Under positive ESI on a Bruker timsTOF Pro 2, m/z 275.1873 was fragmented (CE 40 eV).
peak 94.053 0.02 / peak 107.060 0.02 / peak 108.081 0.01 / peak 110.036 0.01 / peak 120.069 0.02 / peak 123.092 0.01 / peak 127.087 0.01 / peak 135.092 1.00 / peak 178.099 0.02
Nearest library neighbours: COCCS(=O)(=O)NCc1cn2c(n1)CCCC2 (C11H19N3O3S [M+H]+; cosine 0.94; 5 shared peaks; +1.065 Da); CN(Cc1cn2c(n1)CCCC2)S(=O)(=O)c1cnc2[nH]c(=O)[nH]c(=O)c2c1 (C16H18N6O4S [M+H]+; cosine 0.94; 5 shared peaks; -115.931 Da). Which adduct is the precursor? [M+H]+. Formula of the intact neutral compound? C15H22N4O. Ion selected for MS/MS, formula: C15H23N4O+. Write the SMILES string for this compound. C=CCN(CC=C)C(=O)NCc1cn2c(n1)CCCC2.
